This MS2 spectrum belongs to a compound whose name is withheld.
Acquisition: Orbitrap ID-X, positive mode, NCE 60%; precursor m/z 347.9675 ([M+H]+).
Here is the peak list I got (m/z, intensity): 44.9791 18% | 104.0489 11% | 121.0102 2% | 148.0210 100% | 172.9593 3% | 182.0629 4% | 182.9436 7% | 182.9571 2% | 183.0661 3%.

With [M+H]+ as the ion type, we get M = 347.9675 - 1.0073 = 346.9602.
The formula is C15H10BrNO2S (-3.9 ppm, RDBE 11).
Can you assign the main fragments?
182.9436 C7H4BrO+, loss of C8H7NOS
148.0210 C8H6NS+, loss of C7H5BrO2
Proposed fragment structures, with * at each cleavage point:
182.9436 *C(=O)c1cccc(Br)c1
148.0210 *Cc1nc2ccccc2s1
Result: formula C15H10BrNO2S, SMILES O=C(OCc1nc2ccccc2s1)c1cccc(Br)c1
